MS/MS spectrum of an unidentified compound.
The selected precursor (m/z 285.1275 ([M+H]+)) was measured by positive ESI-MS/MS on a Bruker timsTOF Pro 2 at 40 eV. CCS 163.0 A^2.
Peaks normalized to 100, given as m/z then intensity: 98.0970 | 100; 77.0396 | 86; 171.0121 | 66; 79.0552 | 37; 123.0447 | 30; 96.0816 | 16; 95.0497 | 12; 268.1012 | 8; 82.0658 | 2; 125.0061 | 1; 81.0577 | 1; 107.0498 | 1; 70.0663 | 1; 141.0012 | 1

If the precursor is [M+H]+, then M = 285.1275 - 1.0073 = 284.1202 Da.
Accurate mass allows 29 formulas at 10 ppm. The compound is C13H20N2O3S (+2.7 ppm, 5 rings plus double bonds).
The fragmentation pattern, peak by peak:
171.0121 C7H7O3S+, loss of C6H14N2
98.0970 C6H12N+, loss of C7H9NO3S
96.0816 C6H10N+, loss of C7H11NO3S
79.0552 C6H7+, loss of C7H14N2O3S
77.0396 C6H5+, loss of C7H16N2O3S; phenyl
Confirmed: COc1ccccc1S(=O)(=O)NCCC1CCNC1 (C13H20N2O3S).
